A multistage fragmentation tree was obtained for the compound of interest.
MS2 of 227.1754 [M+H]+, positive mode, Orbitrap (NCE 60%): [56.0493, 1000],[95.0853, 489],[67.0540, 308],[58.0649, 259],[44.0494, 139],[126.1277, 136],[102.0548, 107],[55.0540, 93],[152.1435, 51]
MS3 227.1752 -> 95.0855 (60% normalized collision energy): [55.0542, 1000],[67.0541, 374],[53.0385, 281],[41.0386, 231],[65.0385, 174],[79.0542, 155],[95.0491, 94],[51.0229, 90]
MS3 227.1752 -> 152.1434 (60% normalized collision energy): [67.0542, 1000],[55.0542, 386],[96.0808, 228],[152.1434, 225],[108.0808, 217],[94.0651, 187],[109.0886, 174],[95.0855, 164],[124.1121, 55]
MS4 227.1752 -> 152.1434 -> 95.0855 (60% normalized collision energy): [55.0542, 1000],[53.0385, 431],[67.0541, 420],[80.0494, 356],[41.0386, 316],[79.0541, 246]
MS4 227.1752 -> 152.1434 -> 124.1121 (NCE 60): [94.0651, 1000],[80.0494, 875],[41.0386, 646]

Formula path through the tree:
C12H23N2O2+ -(C5H12N2O2)-> C7H11+
C12H23N2O2+ -(C2H5NO2)-> C10H18N+ -(C3H7N)-> C7H11+
C12H23N2O2+ -(C2H5NO2)-> C10H18N+ -(C2H4)-> C8H14N+
1. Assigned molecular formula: C12H22N2O2
2. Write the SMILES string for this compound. N1(CC(=O)O)CCN(C)CC12CCCCC2
